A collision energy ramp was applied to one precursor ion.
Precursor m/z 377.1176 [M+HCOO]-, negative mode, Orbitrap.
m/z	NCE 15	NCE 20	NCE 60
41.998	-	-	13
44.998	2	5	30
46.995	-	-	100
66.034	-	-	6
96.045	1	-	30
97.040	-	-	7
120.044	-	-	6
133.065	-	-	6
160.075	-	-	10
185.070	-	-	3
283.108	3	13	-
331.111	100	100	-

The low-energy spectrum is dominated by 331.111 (C17H19N2O3S-), the high-energy spectrum by 46.995 (CH3S-).
FRAGMENTS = 331.111 C17H19N2O3S-; 283.108 C16H15N2O3-; 96.045 C5H6NO-; 46.995 CH3S-; 41.998 CNO-
FORMULA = C17H20N2O3S
SMILES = CSCCC(NC(=O)c1ccccc1)C(=O)NCc1ccco1
